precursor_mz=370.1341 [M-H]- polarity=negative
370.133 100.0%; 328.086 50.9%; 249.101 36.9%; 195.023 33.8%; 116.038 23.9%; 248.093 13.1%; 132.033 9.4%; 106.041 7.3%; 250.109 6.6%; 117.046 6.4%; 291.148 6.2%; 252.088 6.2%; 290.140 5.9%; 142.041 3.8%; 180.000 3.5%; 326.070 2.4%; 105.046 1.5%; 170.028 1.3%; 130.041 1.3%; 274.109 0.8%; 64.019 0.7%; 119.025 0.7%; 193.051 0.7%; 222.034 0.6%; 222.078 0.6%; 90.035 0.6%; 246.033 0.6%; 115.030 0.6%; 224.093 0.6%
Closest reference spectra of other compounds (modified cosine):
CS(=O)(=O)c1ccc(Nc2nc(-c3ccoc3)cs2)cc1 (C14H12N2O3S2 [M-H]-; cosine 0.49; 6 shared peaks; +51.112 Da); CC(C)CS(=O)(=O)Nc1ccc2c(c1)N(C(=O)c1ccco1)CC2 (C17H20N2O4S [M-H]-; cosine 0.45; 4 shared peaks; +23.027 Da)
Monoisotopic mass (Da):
371.1416
Write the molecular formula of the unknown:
C18H21N5O2S
Which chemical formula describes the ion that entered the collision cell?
C18H20N5O2S-
Which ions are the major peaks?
328.086 C15H14N5O2S-; 250.109 C14H12N5-; 248.093 C14H10N5-
rdbe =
11
Functional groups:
sulfone; aniline nitrogen; benzene ring; imidazole; pyrimidine
Structural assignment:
c1cc(S(C)(=O)=O)ccc1Nc1nccc(-c2cnc(C)n2C(C)C)n1
Instrument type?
Orbitrap ID-X, MSn scans merged into one pseudo-MS2
CE:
NCE 20/40/45/60 merged
